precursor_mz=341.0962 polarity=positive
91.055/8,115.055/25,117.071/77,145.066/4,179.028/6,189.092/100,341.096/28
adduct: [M+H]+
candidate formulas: C9H18FN6O3PS (+1.9 ppm), C18H16N2O3S (+2.2 ppm), C15H14F6O2 (-2.6 ppm), C17H21ClO3S (-3.1 ppm); 97 CHNOPSFCl formulas within 10 ppm
formula: C18H16N2O3S
precursor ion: C18H17N2O3S+
fragments: 189.092 C12H13O2+; 179.028 C8H7N2OS+; 145.066 C10H9O+; 117.071 C9H9+; 115.055 C9H7+; 91.055 C7H7+
groups: ester, benzene ring, thiophene, pyrimidine
smiles: O=C(OCCn1cnc2ccsc2c1=O)C1(c2ccccc2)CC1
instrument: Bruker timsTOF Pro 2
collision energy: 20/40/60 eV combined
ccs: 173.9
